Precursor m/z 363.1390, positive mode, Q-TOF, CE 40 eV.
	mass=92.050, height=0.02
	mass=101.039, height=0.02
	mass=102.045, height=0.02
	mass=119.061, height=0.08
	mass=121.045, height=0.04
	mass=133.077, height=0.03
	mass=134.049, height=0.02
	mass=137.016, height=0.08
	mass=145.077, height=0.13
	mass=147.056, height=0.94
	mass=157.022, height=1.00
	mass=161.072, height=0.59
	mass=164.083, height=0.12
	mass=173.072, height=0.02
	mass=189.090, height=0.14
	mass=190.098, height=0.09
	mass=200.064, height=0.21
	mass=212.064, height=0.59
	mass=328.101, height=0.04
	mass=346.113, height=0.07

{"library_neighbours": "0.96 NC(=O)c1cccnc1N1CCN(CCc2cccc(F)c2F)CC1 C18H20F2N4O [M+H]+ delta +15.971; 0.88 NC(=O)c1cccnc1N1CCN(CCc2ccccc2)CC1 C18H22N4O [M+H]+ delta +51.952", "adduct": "[M+H]+", "formula": "C18H20ClFN4O", "fragments": "212.064 C11H12ClFN+; 200.064 C10H12ClFN+; 161.072 C9H9N2O+; 157.022 C8H7ClF+; 147.056 C8H7N2O+", "smiles": "NC(=O)c1cccnc1N1CCN(CCc2c(F)cccc2Cl)CC1"}
